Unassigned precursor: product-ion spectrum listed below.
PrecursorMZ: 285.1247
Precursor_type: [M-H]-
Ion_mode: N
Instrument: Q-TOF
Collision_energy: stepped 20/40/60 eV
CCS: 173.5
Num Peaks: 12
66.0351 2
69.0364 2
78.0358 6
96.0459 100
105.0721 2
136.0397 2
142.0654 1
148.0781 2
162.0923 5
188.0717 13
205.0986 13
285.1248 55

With [M-H]- as the ion type, we get M = 285.1247 + 1.0073 = 286.1320.
Exam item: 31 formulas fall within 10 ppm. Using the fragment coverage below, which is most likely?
C16H18N2O3 +0.8 ppm, 99%
C9H18N8OS -1.6 ppm, 99%
C10H19N6O2P +4.4 ppm, 99%
C9H15FN8O2 +6.2 ppm, 99%
Fragment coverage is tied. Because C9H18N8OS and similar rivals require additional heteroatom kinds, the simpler C16H18N2O3 is chosen (+0.8 ppm; RDBE 9).
Explained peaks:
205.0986 C11H13N2O2-, loss of C5H4O
188.0717 C11H10NO2-, loss of C5H7NO
162.0923 C10H12NO-, loss of C6H5NO2
96.0459 C5H6NO-, loss of C11H11NO2
78.0358 C5H4N-, loss of C11H13NO3
Fragmentation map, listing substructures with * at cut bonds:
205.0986 *NC(=O)CNC(=O)c1ccc(C)cc1C
188.0717 *C(=O)CNC(=O)c1ccc(C)cc1C
162.0923 *CNC(=O)c1ccc(C)cc1C
96.0459 *NCc1ccco1
The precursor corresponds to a C16H18N2O3 species with structure Cc1ccc(C(=O)NCC(=O)NCc2ccco2)c(C)c1.
